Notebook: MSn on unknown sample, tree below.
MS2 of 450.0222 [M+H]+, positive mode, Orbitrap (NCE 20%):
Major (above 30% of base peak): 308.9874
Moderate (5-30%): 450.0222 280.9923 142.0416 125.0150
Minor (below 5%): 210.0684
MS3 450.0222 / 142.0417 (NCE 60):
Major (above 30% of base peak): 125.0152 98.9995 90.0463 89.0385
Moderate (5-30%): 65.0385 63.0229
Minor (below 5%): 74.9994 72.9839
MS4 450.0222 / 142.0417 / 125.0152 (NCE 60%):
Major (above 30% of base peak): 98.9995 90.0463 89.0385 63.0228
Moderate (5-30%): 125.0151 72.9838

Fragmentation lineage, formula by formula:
C19H18BrClN3O3+, minus C12H9BrN2O3 gives C7H9ClN+, minus H3N gives C7H6Cl+
Determine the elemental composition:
C19H17BrClN3O3
Output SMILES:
O=C(CCCn1c(=O)[nH]c2ccc(Br)cc2c1=O)NCc1cccc(Cl)c1
